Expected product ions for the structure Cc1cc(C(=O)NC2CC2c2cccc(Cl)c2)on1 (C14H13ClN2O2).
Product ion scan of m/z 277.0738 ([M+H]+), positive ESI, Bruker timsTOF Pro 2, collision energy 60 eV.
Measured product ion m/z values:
Ion at 149.0153, int. 0.03 "C9H6Cl+"; Ion at 125.0152, int. 0.14 "C7H6Cl+"; Ion at 116.0618, int. 0.59 "C9H8+"; Ion at 115.0547, int. 1.00 "C9H7+"; Ion at 110.0238, int. 0.08 "C5H4NO2+"; Ion at 89.0384, int. 0.10 "C7H5+"; Ion at 82.0290, int. 0.20 "C4H4NO+"
